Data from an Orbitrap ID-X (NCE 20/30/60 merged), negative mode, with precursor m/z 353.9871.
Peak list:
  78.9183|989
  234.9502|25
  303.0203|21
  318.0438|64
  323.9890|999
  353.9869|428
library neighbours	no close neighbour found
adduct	[M-H]-
formula	C16H10BrN3O2
precursor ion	C16H9BrN3O2-
fragments	323.9890 C16H9BrN2O-, 78.9183 Br-
diagnostic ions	78.9183 = bromide
rdbe	13
smiles	O=Nc1c(-c2c(O)[nH]c3cc(Br)ccc23)[nH]c2ccccc12
